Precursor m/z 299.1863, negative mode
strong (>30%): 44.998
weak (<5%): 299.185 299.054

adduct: [M+HCOO]-
formula: C15H26O3
instrument: Orbitrap ID-X
collision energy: NCE 20%
